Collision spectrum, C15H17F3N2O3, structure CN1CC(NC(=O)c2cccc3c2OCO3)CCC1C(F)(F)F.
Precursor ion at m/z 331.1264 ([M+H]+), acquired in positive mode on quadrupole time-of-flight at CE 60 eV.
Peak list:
tall, > 30 %: 149.0242 [C8H5O3+], 166.0848 [C7H11F3N+]. medium, 5–30 %: 82.0665 [C5H8N+], 96.0818 [C6H10N+], 97.0895 [C6H11N+], 112.0378 [C3H5F3N+], 121.0291, 138.0534 [C5H7F3N+]. short, ≤ 5 %: 110.0219 [C3H3F3N+], 116.0878 [C6H11FN+], 151.0612 [C6H8F3N+], 164.0692 [C7H9F3N+].
